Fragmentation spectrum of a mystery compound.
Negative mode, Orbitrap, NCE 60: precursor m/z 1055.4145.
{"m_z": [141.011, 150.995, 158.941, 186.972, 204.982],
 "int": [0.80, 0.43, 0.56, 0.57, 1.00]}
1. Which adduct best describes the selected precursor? [M-H]-
2. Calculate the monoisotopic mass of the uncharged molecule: 1056.4252
3. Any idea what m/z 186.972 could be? C8H5Cl2O-
4. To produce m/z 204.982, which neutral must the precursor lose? C44H66O16
5. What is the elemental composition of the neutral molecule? C52H74Cl2O18
6. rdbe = 15
7. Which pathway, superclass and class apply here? Polyketides; Macrolides; Ansa macrolides
8. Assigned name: Fidaxomicin
9. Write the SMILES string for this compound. CCc1c(Cl)c(O)c(Cl)c(O)c1C(=O)OC1C(C)OC(OCC2=CC=CCC(O)C(C)=CC(CC)C(OC3OC(C)(C)C(OC(=O)C(C)C)C(O)C3O)C(C)=CC(C)=CCC(C(C)O)OC2=O)C(OC)C1O
10. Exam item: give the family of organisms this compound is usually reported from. Micromonosporaceae
